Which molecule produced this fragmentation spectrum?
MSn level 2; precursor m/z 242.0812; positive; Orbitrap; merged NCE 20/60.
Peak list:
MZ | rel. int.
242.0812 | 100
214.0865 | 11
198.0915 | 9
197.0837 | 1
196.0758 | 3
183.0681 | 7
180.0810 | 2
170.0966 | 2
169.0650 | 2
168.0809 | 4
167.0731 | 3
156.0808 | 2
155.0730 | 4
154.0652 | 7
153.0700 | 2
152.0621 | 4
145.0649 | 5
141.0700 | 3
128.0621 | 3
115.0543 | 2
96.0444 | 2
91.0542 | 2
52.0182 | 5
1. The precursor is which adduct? [M+H]+
2. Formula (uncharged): C14H11NO3
3. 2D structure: O=C(O)c1cncc(-c2ccc3c(c2)CCO3)c1
